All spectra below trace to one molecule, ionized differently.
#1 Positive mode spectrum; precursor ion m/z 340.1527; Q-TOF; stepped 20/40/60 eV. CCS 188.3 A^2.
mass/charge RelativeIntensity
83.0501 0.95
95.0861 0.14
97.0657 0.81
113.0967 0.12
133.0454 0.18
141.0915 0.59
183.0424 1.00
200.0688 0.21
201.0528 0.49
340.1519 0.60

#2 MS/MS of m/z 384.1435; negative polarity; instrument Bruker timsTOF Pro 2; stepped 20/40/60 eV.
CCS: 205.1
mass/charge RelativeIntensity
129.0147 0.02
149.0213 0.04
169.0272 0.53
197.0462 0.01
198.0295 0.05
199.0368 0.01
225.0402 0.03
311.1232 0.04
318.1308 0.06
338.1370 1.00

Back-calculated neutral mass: 339.1454 from 340.1527 as [M+H]+; 339.1453 from 384.1435 as [M+HCOO]-.
Formula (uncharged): C18H20F3NO2
Main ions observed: from the [M+HCOO]- precursor, 338.1370 C18H19F3NO2-; 318.1308 C18H18F2NO2-; 169.0272 C9H4F3-; 149.0213 C9H3F2-
Structure, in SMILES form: CC(C(=O)NCC#Cc1ccc(C(F)(F)F)cc1)C1CCOCC1
